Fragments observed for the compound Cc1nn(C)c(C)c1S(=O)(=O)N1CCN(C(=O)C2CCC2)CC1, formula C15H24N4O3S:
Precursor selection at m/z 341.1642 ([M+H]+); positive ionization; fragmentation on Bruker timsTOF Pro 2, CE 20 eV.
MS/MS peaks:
ion at 259.123, 100.0; ion at 341.165, 38.2
ion at 173.038, 22.0; ion at 83.049, 7.8
ion at 261.120, 7.2; ion at 167.118, 6.2
ion at 111.092, 5.5
